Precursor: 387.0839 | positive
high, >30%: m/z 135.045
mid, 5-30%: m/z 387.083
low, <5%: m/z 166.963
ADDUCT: [M+H]+
FORMULA: C19H18N2O3S2
FRAGMENTS: 166.963 C7H3OS2+; 135.045 C8H7O2+
DIAGNOSTIC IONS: 135.045 = methylenedioxybenzyl or methoxybenzoyl
SMILES: COc1ccccc1C(=O)N1CCN(C(=O)c2cc3sccc3s2)CC1
INSTRUMENT: Bruker timsTOF Pro 2
COLLISION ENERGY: 20 eV
CCS: 193.7
